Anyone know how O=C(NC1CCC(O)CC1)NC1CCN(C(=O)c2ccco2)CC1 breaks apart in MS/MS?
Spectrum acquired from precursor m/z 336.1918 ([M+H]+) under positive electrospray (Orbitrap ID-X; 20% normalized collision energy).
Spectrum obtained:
{"mz": [195.1124, 178.0859, 116.1066, 221.0919, 81.0695], "ab": [1000, 365, 124, 102, 25], "annotation": ["C10H15N2O2+", "C10H12NO2+", "C6H14NO+", "C11H13N2O3+", "C6H9+"]}
